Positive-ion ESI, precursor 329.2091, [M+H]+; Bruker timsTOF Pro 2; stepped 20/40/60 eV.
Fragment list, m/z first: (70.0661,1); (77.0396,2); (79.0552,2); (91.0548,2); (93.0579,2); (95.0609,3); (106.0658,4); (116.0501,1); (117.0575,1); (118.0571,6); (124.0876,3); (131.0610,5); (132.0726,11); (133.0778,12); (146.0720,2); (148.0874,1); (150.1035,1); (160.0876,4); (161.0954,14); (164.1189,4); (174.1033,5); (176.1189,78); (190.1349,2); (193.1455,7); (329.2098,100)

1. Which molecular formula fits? C17H24N6O
2. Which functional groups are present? amide, aniline nitrogen, pyrrolidine, pyrazole
3. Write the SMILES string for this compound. CN(C)c1ccc(C2CCCN2C(=O)CCc2ccnn2C)nn1
